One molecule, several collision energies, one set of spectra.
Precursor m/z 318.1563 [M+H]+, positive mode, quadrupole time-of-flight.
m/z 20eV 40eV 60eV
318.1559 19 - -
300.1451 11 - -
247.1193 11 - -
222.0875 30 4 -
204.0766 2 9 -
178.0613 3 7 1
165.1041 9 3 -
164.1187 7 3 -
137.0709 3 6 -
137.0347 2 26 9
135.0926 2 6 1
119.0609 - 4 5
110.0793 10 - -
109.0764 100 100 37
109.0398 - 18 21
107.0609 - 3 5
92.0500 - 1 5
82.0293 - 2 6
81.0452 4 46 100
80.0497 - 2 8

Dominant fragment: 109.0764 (C6H9N2+) at low energy, 81.0452 (C4H5N2+) at high energy.
Q: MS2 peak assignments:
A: 300.1451 C15H18N5O2+; 222.0875 C10H12N3O3+; 137.0347 C6H5N2O2+; 109.0764 C6H9N2+; 109.0398 C5H5N2O+; 81.0452 C4H5N2+
Q: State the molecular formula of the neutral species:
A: C15H19N5O3
Q: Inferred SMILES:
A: CCn1cc(C2OCCC2NC(=O)c2ccc(OC)nn2)cn1
